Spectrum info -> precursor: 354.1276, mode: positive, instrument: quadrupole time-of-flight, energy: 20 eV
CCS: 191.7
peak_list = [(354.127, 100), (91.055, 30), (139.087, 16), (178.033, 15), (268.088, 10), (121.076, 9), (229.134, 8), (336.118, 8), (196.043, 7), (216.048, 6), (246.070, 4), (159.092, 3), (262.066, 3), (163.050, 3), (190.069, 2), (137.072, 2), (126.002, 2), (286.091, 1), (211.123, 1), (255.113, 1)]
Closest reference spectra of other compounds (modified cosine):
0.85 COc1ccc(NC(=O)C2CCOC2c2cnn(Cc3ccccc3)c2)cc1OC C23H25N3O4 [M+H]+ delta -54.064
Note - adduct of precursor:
[M+H]+
Elemental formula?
C19H19N3O2S
Major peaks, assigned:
178.033 C9H8NOS+, 139.087 C7H11N2O+, 91.055 C7H7+
Translate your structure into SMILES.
O=C(Nc1ccsc1)C1CCOC1c1cnn(Cc2ccccc2)c1
